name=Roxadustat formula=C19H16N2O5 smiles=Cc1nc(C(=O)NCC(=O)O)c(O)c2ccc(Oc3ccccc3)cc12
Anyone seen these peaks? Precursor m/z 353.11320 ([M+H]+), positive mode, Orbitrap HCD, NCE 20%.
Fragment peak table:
strong (>30%): 296.09151 353.11283
medium (5-30%): 252.10156 268.09624 307.10772
weak (<5%): 278.08152
